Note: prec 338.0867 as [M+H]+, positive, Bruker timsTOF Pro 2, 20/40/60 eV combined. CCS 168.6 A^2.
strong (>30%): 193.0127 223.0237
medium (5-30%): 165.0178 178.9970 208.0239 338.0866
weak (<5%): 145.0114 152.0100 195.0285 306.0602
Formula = C16H16FNO4S
Fragments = 223.0237 C11H8FO2S+, 208.0239 C10H7FNOS+, 193.0127 C10H6FOS+
Smiles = COC(=O)c1sc2cccc(F)c2c1CNC(=O)C1CCCO1
